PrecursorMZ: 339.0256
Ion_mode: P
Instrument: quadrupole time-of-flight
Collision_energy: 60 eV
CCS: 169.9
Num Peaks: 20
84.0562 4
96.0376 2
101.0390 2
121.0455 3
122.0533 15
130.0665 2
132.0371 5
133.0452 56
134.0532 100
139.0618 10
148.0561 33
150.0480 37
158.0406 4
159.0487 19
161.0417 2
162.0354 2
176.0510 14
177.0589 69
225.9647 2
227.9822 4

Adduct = [M+H]+
Formula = C13H12BrFN4O
Smiles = Cn1nncc1C(=O)N1CCc2c(Br)ccc(F)c2C1
